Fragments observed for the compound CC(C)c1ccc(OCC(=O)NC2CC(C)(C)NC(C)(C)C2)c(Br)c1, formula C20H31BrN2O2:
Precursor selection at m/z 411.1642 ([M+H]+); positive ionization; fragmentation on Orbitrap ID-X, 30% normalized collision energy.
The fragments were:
58.0649	999
81.0696	39
84.0804	101
96.0805	61
123.1165	835
140.1431	50
272.0288	55
338.0756	472
394.1393	21
411.1651	95
